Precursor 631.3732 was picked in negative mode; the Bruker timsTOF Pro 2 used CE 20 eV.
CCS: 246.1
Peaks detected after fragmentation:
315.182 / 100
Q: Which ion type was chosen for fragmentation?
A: [2M-H]-
Q: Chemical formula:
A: C17H24N4O2
Q: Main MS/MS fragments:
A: 315.182 C17H23N4O2-
